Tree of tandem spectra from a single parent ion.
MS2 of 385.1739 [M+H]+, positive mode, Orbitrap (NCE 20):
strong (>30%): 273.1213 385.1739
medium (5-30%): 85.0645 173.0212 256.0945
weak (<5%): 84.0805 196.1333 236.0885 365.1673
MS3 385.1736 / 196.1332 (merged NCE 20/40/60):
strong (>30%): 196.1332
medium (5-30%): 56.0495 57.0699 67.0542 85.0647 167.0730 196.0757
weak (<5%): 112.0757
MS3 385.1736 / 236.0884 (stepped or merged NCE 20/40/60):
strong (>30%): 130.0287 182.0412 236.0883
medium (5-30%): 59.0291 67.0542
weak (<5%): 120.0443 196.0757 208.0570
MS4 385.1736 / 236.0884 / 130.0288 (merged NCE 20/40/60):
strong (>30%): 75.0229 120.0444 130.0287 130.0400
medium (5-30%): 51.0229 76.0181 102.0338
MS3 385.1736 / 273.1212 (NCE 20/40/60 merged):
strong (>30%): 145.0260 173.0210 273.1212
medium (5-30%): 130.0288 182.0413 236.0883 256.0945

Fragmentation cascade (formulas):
C19H24F3N2O3+, minus C8H6F3NO gives C11H18NO2+
C19H24F3N2O3+, minus C6H12FNO2 gives C13H12F2NO+, minus C5H8F2 gives C8H4NO+
C19H24F3N2O3+, minus C6H8O2 gives C13H16F3N2O+
FORMULA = C19H23F3N2O3
SMILES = O=C(NC1CCN(C(=O)c2ccccc2C(F)(F)F)CC1)C1CCOCC1
